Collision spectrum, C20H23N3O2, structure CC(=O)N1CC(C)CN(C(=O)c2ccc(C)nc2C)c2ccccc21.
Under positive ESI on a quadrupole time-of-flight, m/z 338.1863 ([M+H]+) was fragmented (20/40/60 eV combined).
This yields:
<Mz>338.1867 134.0608 106.0659 79.0550 77.0394</Mz>
<y>1.00 0.78 0.60 0.11 0.10</y>
